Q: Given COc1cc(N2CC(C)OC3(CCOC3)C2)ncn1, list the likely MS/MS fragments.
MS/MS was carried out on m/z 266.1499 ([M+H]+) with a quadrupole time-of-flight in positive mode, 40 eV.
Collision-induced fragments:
83.050 = 5
96.033 = 19
107.061 = 6
121.077 = 3
123.044 = 4
124.051 = 6
124.064 = 3
136.051 = 17
138.067 = 8
139.087 = 5
150.067 = 5
151.074 = 5
152.082 = 4
164.083 = 5
166.099 = 31
176.082 = 3
193.085 = 3
194.093 = 4
206.093 = 25
266.151 = 100
Collision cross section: 160.8
